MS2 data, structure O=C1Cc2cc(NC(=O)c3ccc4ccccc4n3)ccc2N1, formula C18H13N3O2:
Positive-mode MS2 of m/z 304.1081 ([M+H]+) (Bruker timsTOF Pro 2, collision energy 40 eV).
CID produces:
101.040 3 C8H5+
128.050 100 C9H6N+
146.061 3
286.098 15 C18H12N3O+
Collision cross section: 176.6
